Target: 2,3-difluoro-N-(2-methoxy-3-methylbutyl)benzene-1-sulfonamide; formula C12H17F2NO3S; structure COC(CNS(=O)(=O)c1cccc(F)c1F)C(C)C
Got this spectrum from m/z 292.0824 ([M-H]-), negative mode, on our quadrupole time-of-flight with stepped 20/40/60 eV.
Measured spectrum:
BIG PEAKS (over 30%):
113.021 158.992 292.083
MID-SIZE PEAKS (5 to 30%):
93.015 95.030 136.020 184.996 257.053
CCS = 162.5
